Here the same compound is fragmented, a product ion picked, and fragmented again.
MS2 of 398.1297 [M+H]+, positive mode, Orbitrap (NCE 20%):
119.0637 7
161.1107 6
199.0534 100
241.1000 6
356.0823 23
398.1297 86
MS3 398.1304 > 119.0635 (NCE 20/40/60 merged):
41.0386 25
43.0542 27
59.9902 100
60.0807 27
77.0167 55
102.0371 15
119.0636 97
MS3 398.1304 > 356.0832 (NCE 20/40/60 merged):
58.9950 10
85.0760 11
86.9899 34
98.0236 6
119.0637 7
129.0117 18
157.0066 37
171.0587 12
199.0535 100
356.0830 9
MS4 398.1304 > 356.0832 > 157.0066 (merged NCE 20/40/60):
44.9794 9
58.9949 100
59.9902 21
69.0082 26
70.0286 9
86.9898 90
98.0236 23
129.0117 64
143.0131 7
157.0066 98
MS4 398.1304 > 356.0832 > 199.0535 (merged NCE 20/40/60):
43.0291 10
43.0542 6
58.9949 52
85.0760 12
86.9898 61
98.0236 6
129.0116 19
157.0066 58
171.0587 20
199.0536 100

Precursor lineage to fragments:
C18H25ClN3O3S+ -(C3H6)-> C15H19ClN3O3S+ -(C7H8ClNO)-> C8H11N2O2S+
Q: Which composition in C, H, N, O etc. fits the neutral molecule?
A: C18H24ClN3O3S
Q: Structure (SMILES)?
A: CC(C)N1C(=O)C(CC(=O)Nc2cc(Cl)ccc2OC)SC1=NC(C)C
